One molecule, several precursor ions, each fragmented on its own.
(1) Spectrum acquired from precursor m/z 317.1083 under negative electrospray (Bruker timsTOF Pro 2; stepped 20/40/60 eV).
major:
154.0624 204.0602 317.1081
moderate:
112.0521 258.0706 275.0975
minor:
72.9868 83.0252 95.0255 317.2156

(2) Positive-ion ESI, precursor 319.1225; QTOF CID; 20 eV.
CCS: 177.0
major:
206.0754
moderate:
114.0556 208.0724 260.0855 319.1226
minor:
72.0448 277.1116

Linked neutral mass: 318.1156 from 317.1083 as [M-H]-; 318.1152 from 319.1225 as [M+H]+
Formula: C15H18N4O2S
Fragments: from the [M-H]- precursor, 275.0975 C13H15N4OS-, 258.0706 C13H12N3OS-, 204.0602 C10H10N3S-, 95.0255 C4H3N2O-
Smiles: C(CC(=O)Nc1nnc(Cc2ccc(C)cc2)s1)NC(C)=O
Name: 3-acetamido-N-{5-[(4-methylphenyl)methyl]-1,3,4-thiadiazol-2-yl}propanamide
